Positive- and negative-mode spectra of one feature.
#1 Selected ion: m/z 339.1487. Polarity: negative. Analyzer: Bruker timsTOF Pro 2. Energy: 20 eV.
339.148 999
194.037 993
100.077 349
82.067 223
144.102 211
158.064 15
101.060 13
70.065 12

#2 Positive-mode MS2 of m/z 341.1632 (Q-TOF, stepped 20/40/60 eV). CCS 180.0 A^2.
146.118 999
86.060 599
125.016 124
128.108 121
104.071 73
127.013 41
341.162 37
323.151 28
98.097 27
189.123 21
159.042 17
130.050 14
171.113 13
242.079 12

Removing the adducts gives 340.1560 from 339.1487 as [M-H]-, 340.1559 from 341.1632 as [M+H]+.
1. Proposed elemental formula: C17H25ClN2O3
2. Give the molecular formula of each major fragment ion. from the [M-H]- precursor, 194.037 C10H9ClNO-; 144.102 C7H14NO2-; 100.077 C5H10NO-; 82.067 C5H8N-
3. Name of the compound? N-[1-(3-chlorophenyl)propyl]-3-(2-hydroxypropyl)morpholine-4-carboxamide
4. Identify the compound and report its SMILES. CCC(NC(=O)N1CCOCC1CC(C)O)c1cccc(Cl)c1
